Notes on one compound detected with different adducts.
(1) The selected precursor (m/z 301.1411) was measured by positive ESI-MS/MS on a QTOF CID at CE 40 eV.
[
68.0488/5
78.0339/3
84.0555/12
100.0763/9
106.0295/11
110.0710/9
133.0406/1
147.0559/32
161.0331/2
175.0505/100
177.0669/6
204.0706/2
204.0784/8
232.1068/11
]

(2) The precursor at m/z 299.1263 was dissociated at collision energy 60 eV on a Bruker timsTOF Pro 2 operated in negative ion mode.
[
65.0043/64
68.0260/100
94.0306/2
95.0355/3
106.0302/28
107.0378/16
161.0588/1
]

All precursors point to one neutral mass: 300.1338 from 301.1411 as [M+H]+, 300.1336 from 299.1263 as [M-H]-.
- State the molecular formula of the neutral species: C14H16N6O2
- Major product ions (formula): from the [M+H]+ precursor, 232.1068 C12H14N3O2+, 175.0505 C9H7N2O2+, 147.0559 C8H7N2O+, 110.0710 C5H8N3+, 84.0555 C3H6N3+
- Any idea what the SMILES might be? Cc1cc(C(=O)NCCCn2cncn2)c2c(C)noc2n1
- Compound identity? 3,6-dimethyl-N-[3-(1H-1,2,4-triazol-1-yl)propyl]-[1,2]oxazolo[5,4-b]pyridine-4-carboxamide
